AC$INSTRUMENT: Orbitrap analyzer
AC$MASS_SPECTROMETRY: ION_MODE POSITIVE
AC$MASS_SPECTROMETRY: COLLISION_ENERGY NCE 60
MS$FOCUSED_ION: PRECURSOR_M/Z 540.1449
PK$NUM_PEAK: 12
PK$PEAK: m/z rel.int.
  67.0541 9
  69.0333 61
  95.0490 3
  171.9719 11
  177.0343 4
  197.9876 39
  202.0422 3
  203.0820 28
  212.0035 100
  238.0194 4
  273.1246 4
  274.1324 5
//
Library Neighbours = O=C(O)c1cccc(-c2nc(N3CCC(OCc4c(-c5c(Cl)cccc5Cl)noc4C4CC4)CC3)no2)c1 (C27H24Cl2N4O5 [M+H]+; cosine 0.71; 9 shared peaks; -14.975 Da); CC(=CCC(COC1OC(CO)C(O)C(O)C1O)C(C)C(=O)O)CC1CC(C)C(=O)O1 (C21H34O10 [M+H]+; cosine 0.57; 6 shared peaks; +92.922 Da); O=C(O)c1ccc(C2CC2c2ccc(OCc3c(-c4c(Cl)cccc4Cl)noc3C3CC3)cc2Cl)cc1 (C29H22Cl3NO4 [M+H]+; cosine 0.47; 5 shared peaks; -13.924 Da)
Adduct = [M+H]+
Formula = C28H27Cl2N3O4
Rdbe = 16
Groups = carboxylic acid; aniline nitrogen; benzene ring; indole; piperidine; aryl chloride
Smiles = Cn1cc(C(=O)O)c2ccc(N3CCC(OCc4c(-c5c(Cl)cccc5Cl)noc4C4CC4)CC3)cc21
